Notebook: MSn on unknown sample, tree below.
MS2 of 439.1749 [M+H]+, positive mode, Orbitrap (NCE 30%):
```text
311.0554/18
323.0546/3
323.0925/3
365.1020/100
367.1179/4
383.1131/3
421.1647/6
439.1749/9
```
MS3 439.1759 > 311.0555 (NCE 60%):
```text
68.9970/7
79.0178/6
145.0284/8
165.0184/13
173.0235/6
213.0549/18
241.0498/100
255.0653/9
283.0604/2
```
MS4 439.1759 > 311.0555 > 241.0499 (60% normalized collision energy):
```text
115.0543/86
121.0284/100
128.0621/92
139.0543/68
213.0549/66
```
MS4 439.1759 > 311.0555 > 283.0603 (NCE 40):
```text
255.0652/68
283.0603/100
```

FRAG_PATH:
C25H27O7+ -(C8H16O)-> C17H11O6+ -(C3H2O2)-> C14H9O4+
C25H27O7+ -(C8H16O)-> C17H11O6+ -(CO)-> C16H11O5+
What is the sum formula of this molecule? C25H26O7. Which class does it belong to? Flavones. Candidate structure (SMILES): C=C(C)C(O)Cc1c(O)cc(O)c2c(=O)c(CC=C(C)C)c(-c3ccc(O)cc3O)oc12.
